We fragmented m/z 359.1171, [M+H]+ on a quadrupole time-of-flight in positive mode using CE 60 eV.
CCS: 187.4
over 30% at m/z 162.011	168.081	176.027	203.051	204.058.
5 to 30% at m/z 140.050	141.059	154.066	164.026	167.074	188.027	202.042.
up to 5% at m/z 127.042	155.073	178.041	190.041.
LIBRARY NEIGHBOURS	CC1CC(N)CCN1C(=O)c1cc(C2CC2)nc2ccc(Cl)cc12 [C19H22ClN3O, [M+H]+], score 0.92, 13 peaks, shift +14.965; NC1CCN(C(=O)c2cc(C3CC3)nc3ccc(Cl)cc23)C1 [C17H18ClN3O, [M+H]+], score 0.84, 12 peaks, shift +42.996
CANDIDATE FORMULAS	C15H20F2N4S2 (+0.2 ppm), C11H17F3N4O6 (-0.5 ppm), C15H12F2N8O (-1.1 ppm), C12H21F3N4OS2 (-3.0 ppm), C19H19ClN2O3 (+3.9 ppm); 100 CHNOPSFCl formulas within 10 ppm
FORMULA	C19H19ClN2O3
FRAGMENTS	204.058 C12H11ClN+; 176.027 C10H7ClN+; 162.011 C9H5ClN+
GROUPS	carboxylic acid, amide, benzene ring, pyridine, piperidine, aryl chloride
SMILES	c1cc(Cl)cc2c(C(=O)N3CCC(C(=O)O)CC3)cc(C3CC3)nc12
